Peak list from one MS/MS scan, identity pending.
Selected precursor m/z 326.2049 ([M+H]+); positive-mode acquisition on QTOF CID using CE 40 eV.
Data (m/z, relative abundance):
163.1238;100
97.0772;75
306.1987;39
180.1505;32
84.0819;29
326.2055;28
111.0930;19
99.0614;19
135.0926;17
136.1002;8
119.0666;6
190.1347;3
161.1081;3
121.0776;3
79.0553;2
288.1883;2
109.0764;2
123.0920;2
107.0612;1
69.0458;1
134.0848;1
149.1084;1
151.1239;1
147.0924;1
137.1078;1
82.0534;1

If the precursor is [M+H]+, then M = 326.2049 - 1.0073 = 325.1976 Da.
Note: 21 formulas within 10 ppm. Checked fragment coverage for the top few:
C12H23N9O2 +0.5 ppm, 83%
C9H24FN9O3 -3.0 ppm, 91%
C17H25F2N3O +3.2 ppm, 99%
C17H28FN3S -3.6 ppm, 98%
C20H24FN3 +6.8 ppm, 98%
m/z 119.0666: C6H9F2+ (C17H25F2N3O); unassigned (C20H24FN3).
Highest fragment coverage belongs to C17H25F2N3O, which deviates by +3.2 ppm and has RDBE 6.
Top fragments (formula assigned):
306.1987 C17H25FN3O+, loss of hydrogen fluoride (FH)
111.0930 C6H11N2+, loss of C11H15F2NO
99.0614 C6H8F+, loss of C11H18FN3O
97.0772 C5H9N2+, loss of C12H17F2NO
84.0819 C5H10N+, loss of C12H16F2N2O; tetrahydropyridinium (piperidine type)
Cleaved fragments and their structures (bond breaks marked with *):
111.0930 *C(*)c1nccn1CC
97.0772 *c1nccn1CC
84.0819 *C1CCCCN1*
Candidate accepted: CCn1ccnc1C1CCCCN1C(=O)C1CCCC(F)(F)C1, C17H25F2N3O.
